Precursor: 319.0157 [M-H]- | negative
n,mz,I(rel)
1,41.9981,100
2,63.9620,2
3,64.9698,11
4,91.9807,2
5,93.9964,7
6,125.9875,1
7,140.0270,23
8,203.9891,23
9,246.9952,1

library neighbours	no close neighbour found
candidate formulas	C8H15F2N2O3PS2 (0.0 ppm), C11H13ClN2O5S (-1.2 ppm), C8H7F2N6O4P (-1.5 ppm), C10H10F5O4P (-2.2 ppm), C11H9N6O2PS (-4.9 ppm); 54 CHNOPSFCl formulas within 5 ppm
formula	C11H13ClN2O5S
fragments	203.9891 C7H7ClNO2S-, 93.9964 CH4NO2S-, 64.9698 HO2S-, 41.9981 CNO-
groups	carboxylic acid; amide; sulfonamide; benzene ring; aryl chloride
smiles	CN(CCC(=O)O)S(=O)(=O)c1cc(Cl)cc(C(N)=O)c1
instrument	Orbitrap ID-X
collision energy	60% (normalized)
